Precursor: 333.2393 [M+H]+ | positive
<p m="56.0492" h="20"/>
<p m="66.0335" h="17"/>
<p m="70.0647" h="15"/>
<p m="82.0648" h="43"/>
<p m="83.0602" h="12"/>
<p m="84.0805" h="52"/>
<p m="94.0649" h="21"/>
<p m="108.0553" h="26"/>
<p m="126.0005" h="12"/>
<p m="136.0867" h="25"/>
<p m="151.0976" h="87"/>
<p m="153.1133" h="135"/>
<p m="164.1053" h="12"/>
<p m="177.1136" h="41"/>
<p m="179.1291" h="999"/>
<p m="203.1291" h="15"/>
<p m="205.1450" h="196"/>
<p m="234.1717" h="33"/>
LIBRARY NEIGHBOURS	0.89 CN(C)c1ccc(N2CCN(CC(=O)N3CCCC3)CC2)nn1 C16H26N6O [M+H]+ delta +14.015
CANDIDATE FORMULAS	C17H28N6O (-1.3 ppm), C22H30F2 (+1.4 ppm), C12H28F4N6 (+2.6 ppm), C16H32N2O5 (+2.7 ppm), C14H29FN6O2 (-4.8 ppm); 8 CHNOPSFCl formulas within 5 ppm
FORMULA	C17H28N6O
SMILES	CCNc1cc(C)nc(N2CCN(CC(=O)N3CCCC3)CC2)n1
INSTRUMENT	Orbitrap ID-X
COLLISION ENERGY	NCE 60%
